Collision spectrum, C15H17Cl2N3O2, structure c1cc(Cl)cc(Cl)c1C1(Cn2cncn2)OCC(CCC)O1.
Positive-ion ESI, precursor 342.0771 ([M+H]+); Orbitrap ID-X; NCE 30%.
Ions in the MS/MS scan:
m/z 41.0385 intensité 6.2; m/z 69.0697 intensité 100.0; m/z 70.0398 intensité 7.9; m/z 158.9765 intensité 99.6; m/z 186.9716 intensité 10.7; m/z 204.9823 intensité 13.1; m/z 342.0790 intensité 10.6
